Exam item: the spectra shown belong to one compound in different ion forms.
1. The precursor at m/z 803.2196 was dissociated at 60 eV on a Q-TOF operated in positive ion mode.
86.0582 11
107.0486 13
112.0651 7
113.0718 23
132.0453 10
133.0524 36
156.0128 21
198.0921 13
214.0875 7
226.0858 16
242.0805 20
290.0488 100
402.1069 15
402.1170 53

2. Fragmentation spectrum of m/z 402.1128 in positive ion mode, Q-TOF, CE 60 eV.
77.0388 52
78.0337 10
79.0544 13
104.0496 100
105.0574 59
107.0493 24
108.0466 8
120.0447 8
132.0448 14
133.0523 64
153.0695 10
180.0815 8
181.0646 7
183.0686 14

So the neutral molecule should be 401.1062 from 803.2196 as [2M+H]+; 401.1055 from 402.1128 as [M+H]+.
{"formula": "C19H19N3O5S", "fragments": "from the [2M+H]+ precursor, 290.0488 C14H12NO4S+; 198.0921 C13H12NO+; 132.0453 C8H6NO+; 113.0718 C5H9N2O+; 107.0486 C7H7O+", "smiles": "c1cc(S(=O)(=O)Nc2onc(C)c2C)ccc1NC(=O)COc1ccccc1"}
